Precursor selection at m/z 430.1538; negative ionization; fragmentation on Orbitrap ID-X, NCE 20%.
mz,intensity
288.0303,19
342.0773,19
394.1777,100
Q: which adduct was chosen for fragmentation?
[M+Cl]-
Give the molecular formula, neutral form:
C22H25N3O4
Assign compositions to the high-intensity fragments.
394.1777 C22H24N3O4-
Total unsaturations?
12
Groups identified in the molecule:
amide, benzene ring, pyridine
Translate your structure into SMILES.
CCOC1CC(NC(=O)c2cccc(NC(=O)c3cccnc3)c2)C12CCCO2
